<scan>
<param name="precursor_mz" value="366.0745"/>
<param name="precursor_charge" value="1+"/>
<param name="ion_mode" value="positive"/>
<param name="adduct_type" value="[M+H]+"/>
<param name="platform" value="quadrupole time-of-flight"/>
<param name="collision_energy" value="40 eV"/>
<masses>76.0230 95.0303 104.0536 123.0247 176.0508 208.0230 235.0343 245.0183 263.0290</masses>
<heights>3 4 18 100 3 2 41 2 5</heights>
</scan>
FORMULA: C16H16FN3O2S2
GROUPS: amide, thioether, benzene ring, thiazole, aryl fluoride
SMILES: O=C(Nc1nc(CC(=O)N2CCSCC2)cs1)c1ccccc1F
